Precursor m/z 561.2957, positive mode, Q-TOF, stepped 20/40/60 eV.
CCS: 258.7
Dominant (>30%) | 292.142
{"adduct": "[2M+Na]+", "formula": "C16H19N3O", "fragments": "292.142 C16H19N3NaO+"}
